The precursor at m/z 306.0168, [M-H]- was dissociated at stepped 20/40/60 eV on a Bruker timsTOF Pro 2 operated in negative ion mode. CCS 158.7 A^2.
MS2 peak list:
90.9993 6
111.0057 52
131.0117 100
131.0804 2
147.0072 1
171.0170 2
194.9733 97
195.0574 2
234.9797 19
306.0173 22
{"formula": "C10H8F3N3O3S", "name": "N-(5-ethyl-1,2,4-oxadiazol-3-yl)-3,4,5-trifluorobenzene-1-sulfonamide", "smiles": "CCc1nc(NS(=O)(=O)c2cc(F)c(F)c(F)c2)no1"}
